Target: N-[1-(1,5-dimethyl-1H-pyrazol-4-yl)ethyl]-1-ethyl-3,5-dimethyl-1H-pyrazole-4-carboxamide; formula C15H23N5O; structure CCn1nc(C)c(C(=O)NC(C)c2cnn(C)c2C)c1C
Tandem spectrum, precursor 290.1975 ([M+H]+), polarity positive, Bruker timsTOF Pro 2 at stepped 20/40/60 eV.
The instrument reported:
strong (>30%): 123.092 [C7H11N2+] 290.198 [C15H24N5O+]
medium (5-30%): 97.077 [C5H9N2+] 123.056 [C6H7N2O+] 125.108 [C7H13N2+] 151.087 [C8H11N2O+] 168.114 [C8H14N3O+]
weak (<5%): 194.130 [C10H16N3O+]
